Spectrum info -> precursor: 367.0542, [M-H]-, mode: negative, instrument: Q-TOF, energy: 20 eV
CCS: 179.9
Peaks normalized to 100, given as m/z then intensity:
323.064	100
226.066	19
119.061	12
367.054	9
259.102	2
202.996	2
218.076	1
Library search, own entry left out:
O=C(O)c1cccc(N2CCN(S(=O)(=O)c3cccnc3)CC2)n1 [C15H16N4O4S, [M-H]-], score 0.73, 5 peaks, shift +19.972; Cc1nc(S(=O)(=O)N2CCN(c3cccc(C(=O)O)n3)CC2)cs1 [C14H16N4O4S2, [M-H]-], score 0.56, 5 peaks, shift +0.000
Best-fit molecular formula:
C14H16N4O4S2
Can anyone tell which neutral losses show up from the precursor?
CO2 (carbon dioxide) to 323.064
Molecular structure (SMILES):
c1ccc(C(=O)O)c(N2CCN(S(=O)(=O)c3csc(C)n3)CC2)n1
